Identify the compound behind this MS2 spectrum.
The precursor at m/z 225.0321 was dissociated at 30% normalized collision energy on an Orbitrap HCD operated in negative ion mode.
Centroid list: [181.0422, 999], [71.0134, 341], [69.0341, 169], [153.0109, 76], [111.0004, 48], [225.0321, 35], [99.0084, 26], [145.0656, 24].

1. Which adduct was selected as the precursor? [M-H]-
2. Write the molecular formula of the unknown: C11H11ClO3
3. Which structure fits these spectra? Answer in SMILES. O=C(O)C1CC(O)(c2cccc(Cl)c2)C1
4. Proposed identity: 3-(3-chlorophenyl)-3-hydroxycyclobutane-1-carboxylic acid
